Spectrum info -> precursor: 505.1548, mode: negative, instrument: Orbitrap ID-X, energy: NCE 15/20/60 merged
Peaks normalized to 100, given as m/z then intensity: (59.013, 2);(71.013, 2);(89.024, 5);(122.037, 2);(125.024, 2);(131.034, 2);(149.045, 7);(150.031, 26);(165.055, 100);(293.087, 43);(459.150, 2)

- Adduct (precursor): [M+HCOO]-
- What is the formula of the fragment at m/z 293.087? C11H17O9-
- From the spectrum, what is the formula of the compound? C20H28O12
- RDBE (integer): 7
- Molecule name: Paeonolide
- SMILES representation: COc1ccc(C(C)=O)c(OC2OC(COC3OCC(O)C(O)C3O)C(O)C(O)C2O)c1
